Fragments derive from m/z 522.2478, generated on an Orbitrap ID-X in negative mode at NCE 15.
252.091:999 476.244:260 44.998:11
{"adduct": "[M+HCOO]-", "formula": "C24H36ClN5O3", "smiles": "CCC(CC)C(=O)N1CCC(NC(=O)N2CCN(CC(=O)Nc3ccccc3Cl)CC2)CC1"}
